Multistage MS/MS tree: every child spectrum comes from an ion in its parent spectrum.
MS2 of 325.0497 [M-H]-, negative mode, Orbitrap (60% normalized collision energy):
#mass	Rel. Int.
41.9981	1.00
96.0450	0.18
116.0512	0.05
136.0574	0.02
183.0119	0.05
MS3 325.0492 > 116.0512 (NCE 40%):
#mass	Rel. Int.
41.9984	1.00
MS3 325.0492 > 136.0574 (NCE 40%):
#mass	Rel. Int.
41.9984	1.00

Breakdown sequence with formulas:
C11H15F2N2O3S2- -(C6H8FNO2S2)-> C5H7FNO-
C11H15F2N2O3S2- -(C6H7NO2S2)-> C5H8F2NO-
Question: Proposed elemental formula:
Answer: C11H16F2N2O3S2
Question: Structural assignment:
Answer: Cc1ncsc1CCS(=O)(=O)NC(=O)C(C)C(C)(F)F
